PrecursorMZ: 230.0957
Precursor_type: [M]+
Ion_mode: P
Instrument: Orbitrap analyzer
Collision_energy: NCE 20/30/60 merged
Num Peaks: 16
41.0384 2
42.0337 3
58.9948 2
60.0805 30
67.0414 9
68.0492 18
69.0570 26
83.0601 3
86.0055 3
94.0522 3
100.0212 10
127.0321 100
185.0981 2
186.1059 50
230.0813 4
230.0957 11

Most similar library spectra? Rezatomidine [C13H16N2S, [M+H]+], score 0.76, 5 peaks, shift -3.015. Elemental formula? C9H16N3O2S+. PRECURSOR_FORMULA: C9H16N3O2S+. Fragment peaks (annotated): 186.1059 C8H16N3S+, 127.0321 C5H7N2S+, 69.0570 C4H7N+, 68.0492 C4H6N+, 67.0414 C4H5N+, 60.0805 C3H10N+. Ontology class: Amino acids, peptides, and analogues. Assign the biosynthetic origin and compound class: Alkaloids / Histidine alkaloids. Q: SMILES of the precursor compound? C[N+](C)(C)C(Cc1c[nH]c(=S)[nH]1)C(=O)O. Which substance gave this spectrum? trimethyl-[(2S)-1-oxidanyl-1-oxidanylidene-3-(2-sulfanylidene-1,3-dihydroimidazol-4-yl)propan-2-yl]azanium.
